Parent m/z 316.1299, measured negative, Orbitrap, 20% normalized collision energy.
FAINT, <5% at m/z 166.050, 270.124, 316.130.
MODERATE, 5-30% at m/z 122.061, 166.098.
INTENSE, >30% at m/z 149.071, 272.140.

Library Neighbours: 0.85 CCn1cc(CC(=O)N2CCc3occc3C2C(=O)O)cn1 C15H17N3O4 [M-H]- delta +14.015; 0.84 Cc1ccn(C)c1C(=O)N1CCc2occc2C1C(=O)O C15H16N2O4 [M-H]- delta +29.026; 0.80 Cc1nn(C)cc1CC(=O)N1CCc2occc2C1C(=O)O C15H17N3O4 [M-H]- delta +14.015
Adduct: [M-H]-
Formula: C16H19N3O4
Smiles: Cc1nn(C)cc1CCC(=O)N1CCc2occc2C1C(=O)O
